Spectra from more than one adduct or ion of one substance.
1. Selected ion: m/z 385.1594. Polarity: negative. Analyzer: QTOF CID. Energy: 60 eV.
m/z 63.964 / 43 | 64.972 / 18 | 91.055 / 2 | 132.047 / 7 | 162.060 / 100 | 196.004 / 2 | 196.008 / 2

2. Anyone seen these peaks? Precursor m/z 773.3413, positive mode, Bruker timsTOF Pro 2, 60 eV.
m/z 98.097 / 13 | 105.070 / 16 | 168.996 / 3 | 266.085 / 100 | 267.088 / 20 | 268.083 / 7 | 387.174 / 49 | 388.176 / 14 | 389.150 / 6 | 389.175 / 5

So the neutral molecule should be 386.1667 from 385.1594 as [M-H]-; 386.1670 from 773.3413 as [2M+H]+.
Suggest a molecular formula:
C21H26N2O3S
Annotate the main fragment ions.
from the [2M+H]+ precursor, 266.085 C13H16NO3S+; 168.996 C7H5O3S+; 105.070 C8H9+; 98.097 C6H12N+
Suggested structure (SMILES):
O=C(NCCc1ccccc1)c1cccc(S(=O)(=O)N2CCCCCC2)c1
